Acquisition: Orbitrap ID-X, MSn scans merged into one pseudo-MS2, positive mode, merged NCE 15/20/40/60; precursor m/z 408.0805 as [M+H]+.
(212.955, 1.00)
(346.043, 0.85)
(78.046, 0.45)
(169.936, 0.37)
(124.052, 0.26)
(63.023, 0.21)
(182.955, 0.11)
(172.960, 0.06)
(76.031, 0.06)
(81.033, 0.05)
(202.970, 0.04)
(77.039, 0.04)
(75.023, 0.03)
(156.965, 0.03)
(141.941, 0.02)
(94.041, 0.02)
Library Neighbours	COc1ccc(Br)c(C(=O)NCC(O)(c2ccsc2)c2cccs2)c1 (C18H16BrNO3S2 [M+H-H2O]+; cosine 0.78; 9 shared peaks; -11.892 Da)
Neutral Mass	407.0732
Formula	C19H22BrNO4
Precursor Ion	C19H23BrNO4+
Smiles	COc1ccc(Br)c(C(=O)NCC(OCCO)c2ccc(C)cc2)c1
